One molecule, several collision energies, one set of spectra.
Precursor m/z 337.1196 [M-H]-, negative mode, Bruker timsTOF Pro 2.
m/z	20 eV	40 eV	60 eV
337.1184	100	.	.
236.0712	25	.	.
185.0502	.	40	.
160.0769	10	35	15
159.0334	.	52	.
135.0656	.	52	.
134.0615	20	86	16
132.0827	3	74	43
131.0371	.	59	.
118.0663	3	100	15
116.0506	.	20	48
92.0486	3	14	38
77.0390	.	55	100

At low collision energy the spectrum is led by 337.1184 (C19H17N2O4-); at high energy, 77.0390 (C6H5-) takes over.
Question: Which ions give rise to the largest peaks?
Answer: 185.0502 C11H7NO2-; 160.0769 C10H10NO-; 159.0334 C9H5NO2-; 134.0615 C8H8NO-; 132.0827 C9H10N-; 118.0663 C8H8N-; 116.0506 C8H6N-; 77.0390 C6H5-
Question: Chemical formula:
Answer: C19H18N2O4
Question: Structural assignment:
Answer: CN(C(=O)c1cccc(C(=O)O)c1)C1CCN(c2ccccc2)C1=O
